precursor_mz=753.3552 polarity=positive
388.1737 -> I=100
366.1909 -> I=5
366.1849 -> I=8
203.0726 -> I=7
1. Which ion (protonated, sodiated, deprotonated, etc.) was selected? [2M+Na]+
2. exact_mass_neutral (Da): 365.1838
3. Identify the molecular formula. C19H27NO6
4. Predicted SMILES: CCOc1cc(C(=O)N2CCOCC2CC(C)C)ccc1OCC(=O)O
5. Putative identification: 2-{2-ethoxy-4-[3-(2-methylpropyl)morpholine-4-carbonyl]phenoxy}acetic acid
6. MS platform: Bruker timsTOF Pro 2
7. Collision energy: 40 eV
8. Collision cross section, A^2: 273.3
